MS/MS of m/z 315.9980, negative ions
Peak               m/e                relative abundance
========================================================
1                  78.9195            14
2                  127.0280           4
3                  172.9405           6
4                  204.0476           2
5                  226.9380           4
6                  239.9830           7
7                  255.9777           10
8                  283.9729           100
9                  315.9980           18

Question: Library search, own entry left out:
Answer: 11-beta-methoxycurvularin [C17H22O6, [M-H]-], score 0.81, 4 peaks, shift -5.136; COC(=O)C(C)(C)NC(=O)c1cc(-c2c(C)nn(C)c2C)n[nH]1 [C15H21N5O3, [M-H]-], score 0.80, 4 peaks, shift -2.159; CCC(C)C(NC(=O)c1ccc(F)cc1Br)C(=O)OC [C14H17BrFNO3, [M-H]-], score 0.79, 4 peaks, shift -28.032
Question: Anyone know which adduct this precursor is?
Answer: [M-H]-
Question: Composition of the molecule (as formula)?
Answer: C12H13BrFNO3
Question: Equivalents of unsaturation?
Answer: 6
Question: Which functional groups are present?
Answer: ester, amide, methoxy, benzene ring, aryl fluoride, aryl bromide
Question: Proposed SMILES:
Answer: CCC(NC(=O)c1ccc(F)c(Br)c1)C(=O)OC
Question: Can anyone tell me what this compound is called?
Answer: methyl 2-[(3-bromo-4-fluorophenyl)formamido]butanoate
Question: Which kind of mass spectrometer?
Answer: Bruker timsTOF Pro 2
Question: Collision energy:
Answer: 20 eV
Question: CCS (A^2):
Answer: 163.0
